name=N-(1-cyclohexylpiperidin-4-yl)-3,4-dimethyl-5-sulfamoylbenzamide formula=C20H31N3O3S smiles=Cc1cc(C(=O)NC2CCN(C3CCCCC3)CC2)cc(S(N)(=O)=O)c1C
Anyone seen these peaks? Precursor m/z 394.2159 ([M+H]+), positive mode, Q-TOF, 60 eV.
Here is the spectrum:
```text
77.040:5
83.087:11
84.082:30
103.055:16
119.050:15
131.050:27
136.076:10
137.061:7
139.022:8
148.077:9
149.006:29
166.009:49
166.160:10
167.016:32
195.012:65
212.039:100
```
CCS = 205.8
